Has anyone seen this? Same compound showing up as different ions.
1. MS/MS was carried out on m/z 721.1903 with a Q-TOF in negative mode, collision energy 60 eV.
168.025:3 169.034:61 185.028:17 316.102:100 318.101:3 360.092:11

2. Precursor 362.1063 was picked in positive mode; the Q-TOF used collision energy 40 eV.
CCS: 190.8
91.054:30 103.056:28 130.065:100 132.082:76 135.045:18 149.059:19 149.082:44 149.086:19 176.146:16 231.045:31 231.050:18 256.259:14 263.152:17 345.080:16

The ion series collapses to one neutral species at 361.0988 from 721.1903 as [2M-H]-; 361.0990 from 362.1063 as [M+H]+.
formula: C18H19NO5S
fragments: from the [2M-H]- precursor, 360.092 C18H18NO5S-, 316.102 C17H18NO3S-, 185.028 C8H9O3S-, 169.034 C8H9O2S-
smiles: Cc1cc(S(=O)(=O)N2CC(O)Cc3ccccc32)cc(C(=O)O)c1C
